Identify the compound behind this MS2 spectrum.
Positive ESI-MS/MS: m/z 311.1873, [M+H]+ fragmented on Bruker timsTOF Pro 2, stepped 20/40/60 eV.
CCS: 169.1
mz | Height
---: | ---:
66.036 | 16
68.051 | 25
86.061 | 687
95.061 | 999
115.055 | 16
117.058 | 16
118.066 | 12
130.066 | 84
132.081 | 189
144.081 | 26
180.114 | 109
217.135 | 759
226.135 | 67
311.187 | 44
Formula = C18H22N4O
Smiles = Cc1n[nH]cc1CN1CCOCC1Cc1c[nH]c2ccccc12
